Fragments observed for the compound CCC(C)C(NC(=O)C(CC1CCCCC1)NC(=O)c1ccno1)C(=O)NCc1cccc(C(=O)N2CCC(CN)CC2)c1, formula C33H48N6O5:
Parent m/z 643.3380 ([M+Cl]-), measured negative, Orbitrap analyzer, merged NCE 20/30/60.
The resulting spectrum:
strong (>30%): 538.3376 607.3590
medium (5-30%): 195.1132 265.1908 359.2439
weak (<5%): 97.0040 111.0197 122.0971 168.0900 328.1527 385.2230 643.3362
